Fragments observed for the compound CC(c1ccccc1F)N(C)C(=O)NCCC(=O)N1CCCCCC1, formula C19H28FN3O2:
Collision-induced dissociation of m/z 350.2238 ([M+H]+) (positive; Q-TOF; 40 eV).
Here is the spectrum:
197.129 | 90 (C10H17N2O2+); 171.150 | 8 (C9H19N2O+); 154.123 | 71 (C9H16NO+); 126.092 | 12 (C7H12NO+); 123.061 | 100 (C8H8F+); 103.055 | 18; 100.113 | 48 (C6H14N+); 98.097 | 3 (C6H12N+)
CCS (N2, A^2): 185.9
